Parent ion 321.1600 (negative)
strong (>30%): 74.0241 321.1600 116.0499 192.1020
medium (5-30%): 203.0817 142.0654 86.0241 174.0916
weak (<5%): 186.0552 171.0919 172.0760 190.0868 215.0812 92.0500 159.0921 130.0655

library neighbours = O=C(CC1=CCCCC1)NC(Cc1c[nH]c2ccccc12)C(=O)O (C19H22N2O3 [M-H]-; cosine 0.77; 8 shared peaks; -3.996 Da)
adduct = [M-H]-
candidate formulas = C15H23ClN6 (0.0 ppm), C17H26ClF3 (-0.7 ppm), C20H22N2O2 (-2.6 ppm), C14H27ClN2O4 (+4.2 ppm), C18H21F3N2 (+4.9 ppm); 15 CHNOPSFCl formulas within 5 ppm
formula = C20H22N2O2
fragments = 203.0817 C11H11N2O2-, 192.1020 C11H14NO2-, 186.0552 C11H8NO2-, 174.0916 C11H12NO-, 142.0654 C10H8N-, 116.0499 C8H6N-, 86.0241 C3H4NO2-, 74.0241 C2H4NO2-
smiles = CC(CNC(Cc1c[nH]c2ccccc12)C(=O)O)c1ccccc1
name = N-(2-phenylpropyl)tryptophan
instrument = Orbitrap ID-X
collision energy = NCE 30
